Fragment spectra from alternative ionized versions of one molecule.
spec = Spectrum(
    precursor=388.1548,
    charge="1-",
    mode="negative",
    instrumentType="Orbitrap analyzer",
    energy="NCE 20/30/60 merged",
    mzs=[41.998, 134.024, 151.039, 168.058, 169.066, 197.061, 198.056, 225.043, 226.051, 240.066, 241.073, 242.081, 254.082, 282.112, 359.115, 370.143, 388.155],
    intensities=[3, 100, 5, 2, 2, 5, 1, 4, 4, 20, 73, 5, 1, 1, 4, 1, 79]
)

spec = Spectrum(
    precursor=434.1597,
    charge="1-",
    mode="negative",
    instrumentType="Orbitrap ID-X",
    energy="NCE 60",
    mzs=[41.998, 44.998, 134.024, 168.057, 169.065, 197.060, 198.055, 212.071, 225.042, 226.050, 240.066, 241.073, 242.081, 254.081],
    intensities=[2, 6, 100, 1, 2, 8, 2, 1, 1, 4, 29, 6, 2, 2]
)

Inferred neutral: 389.1621 from 388.1548 as [M-H]-, 389.1615 from 434.1597 as [M+HCOO]-
Top-ranked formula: C24H23NO4
Fragment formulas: from the [M-H]- precursor, 242.081 C14H12NO3-, 241.073 C14H11NO3-, 240.066 C14H10NO3-, 197.061 C13H9O2-, 134.024 C7H4NO2-
Translate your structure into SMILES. c1cc(OC)cc(C(=O)Nc2cccc(OC(CC)C(=O)c3ccccc3)c2)c1
